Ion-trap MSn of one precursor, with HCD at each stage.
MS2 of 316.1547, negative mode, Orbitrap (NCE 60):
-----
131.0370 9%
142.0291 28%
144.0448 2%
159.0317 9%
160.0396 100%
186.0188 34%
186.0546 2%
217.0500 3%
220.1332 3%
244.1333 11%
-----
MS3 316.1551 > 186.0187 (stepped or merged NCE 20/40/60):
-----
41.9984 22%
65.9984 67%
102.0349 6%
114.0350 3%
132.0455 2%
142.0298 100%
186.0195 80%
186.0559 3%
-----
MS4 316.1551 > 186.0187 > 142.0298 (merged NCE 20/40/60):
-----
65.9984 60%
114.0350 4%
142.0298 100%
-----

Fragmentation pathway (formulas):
C18H22NO4- -(C8H18O)-> C10H4NO3- -(CO2)-> C9H4NO-
Adduct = [M-H]-
Formula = C18H23NO4
Smiles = CCCCCCn1c(=O)c(C(=O)OCC)c(O)c2ccccc21
